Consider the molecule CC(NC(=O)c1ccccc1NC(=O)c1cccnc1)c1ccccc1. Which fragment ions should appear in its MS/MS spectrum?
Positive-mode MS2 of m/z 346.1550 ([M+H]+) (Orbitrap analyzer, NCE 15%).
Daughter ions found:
105.0694:18[C8H9+] 122.0959:12[C8H12N+] 225.0658:100[C13H9N2O2+] 242.0924:4[C13H12N3O2+] 346.1555:6[C21H20N3O2+]
